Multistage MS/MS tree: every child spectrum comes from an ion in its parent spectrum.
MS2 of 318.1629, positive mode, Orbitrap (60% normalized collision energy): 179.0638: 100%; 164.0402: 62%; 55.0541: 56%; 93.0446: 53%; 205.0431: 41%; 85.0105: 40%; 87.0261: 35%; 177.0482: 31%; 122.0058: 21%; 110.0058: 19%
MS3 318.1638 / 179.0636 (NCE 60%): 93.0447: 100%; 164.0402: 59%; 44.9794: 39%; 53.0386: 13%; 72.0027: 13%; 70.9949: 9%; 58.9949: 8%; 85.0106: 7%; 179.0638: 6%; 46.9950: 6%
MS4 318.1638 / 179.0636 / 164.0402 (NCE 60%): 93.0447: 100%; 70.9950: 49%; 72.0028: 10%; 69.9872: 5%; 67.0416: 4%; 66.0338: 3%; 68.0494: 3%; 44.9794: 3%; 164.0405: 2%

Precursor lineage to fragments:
C17H24N3OS+, minus C8H13NO gives C9H11N2S+, minus CH3 gives C8H8N2S+
{"adduct": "[M+H]+", "formula": "C17H23N3OS", "smiles": "CCc1nc(-n2cccc2)sc1C(=O)NC1CCC(C)CC1", "name": "4-ETHYL-N-(4-METHYLCYCLOHEXYL)-2-(1H-PYRROL-1-YL)-1,3-THIAZOLE-5-CARBOXAMIDE"}
